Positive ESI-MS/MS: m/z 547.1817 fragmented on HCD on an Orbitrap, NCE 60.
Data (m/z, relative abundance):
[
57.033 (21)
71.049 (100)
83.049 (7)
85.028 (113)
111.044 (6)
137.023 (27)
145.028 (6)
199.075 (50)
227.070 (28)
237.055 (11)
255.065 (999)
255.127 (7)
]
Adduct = [M+H]+
Formula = C27H30O12
Fragments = 255.065 C15H11O4+, 85.028 C4H5O2+, 71.049 C4H7O+
Class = Isoflavonoids / Isoflavonoid O-glycosides
Groups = alcohol, glycoside, benzene ring
Smiles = CC1OC(Oc2ccc(-c3coc4cc(OC5OC(C)C(O)C(O)C5O)ccc4c3=O)cc2)C(O)C(O)C1O
